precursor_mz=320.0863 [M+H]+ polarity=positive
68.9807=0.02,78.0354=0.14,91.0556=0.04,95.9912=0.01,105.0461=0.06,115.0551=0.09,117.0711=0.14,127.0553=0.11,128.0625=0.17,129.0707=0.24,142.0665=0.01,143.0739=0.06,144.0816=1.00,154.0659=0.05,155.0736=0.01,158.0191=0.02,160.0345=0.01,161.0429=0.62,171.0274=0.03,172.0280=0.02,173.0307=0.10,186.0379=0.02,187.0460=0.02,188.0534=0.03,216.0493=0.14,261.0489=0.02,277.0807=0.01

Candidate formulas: C10H17F3NO5P (-1.9 ppm), C18H13N3OS (+3.4 ppm), C16H15FNO3P (+5.2 ppm), C11H14FN3O7 (-8.0 ppm); 65 CHNOPSFCl formulas within 10 ppm. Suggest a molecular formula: C18H13N3OS. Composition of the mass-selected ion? C18H14N3OS+. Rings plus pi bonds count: 14. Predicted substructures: benzene ring; pyridine; thiophene; pyrimidine. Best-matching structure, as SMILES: c12sc(-c3ccc(C)cc3)cc1[nH]c(-c1ccccn1)nc2=O. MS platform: Bruker timsTOF Pro 2. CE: 60 eV. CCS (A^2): 173.8.
